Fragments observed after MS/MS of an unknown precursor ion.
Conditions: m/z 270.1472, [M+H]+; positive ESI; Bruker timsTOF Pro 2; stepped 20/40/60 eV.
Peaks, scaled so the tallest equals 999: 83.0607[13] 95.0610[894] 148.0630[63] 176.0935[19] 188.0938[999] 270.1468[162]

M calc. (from [M+H]+): 270.1472 - 1.0073 = 269.1399 Da
Candidate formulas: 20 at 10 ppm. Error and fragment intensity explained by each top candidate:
C10H16FN7O -0.4 ppm, 50%
C13H15N7 +3.8 ppm, 100%
C10H19N7S -8.7 ppm, 50%
C12H19N3O4 +8.8 ppm, 100%
C10H21F2N3OS +9.6 ppm, 51%
Fragment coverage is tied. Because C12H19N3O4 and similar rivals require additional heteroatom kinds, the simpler C13H15N7 is chosen (+3.8 ppm; RDBE 10).
Key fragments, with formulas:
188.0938 C9H10N5+, loss of C4H6N2
148.0630 C6H6N5+, loss of C7H10N2
95.0610 C5H7N2+, loss of C8H9N5
Substructure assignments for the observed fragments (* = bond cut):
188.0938 *CNc1ncnc2c1ncn2C1CC1
148.0630 *CNc1ncnc2c1ncn2*
95.0610 *Cc1cnn(C)c1
What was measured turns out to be n1(C2CC2)cnc2c(NCc3cnn(C)c3)ncnc21, i.e. C13H15N7.
